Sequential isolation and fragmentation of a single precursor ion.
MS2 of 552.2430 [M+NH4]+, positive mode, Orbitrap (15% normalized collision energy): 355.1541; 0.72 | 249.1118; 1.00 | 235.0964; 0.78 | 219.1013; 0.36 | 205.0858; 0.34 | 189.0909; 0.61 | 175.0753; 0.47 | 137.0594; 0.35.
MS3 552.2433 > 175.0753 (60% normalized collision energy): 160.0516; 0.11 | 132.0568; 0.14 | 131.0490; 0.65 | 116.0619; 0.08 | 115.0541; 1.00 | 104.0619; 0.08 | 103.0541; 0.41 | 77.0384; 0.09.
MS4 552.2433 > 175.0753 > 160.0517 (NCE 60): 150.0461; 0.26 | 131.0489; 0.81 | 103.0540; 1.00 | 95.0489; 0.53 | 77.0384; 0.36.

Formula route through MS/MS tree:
C27H38NO11+ -(C16H27NO9)-> C11H11O2+ -(CH3)-> C10H8O2+
Chemical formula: C27H34O11. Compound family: Lignans, neolignans and related compounds > Lignan glycosides. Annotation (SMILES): COc1ccc(C2OCC3C(c4ccc(OC5OC(CO)C(O)C(O)C5O)c(OC)c4)OCC23)cc1OC. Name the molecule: Phillyrin. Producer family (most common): Oleaceae.
